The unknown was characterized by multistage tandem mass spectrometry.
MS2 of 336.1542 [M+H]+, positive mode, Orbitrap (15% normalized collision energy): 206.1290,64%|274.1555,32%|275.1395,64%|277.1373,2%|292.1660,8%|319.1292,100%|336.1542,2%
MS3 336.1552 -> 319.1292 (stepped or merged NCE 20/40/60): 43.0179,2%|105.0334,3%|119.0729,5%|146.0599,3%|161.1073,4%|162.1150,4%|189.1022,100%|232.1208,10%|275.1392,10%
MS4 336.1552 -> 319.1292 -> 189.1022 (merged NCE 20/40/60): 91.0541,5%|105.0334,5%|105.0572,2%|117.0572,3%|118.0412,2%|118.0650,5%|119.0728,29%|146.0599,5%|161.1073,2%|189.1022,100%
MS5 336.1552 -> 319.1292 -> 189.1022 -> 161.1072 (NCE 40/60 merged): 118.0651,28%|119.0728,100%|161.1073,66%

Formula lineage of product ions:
C16H22N3O5+ -(H3N)-> C16H19N2O5+ -(C5H6O4)-> C11H13N2O+ -(CO)-> C10H13N2+
Question: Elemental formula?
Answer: C16H21N3O5
Question: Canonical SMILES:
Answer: CC(OC)(C(=O)O)C(=O)N1CCN(c2ccc(C(N)=O)cc2)CC1
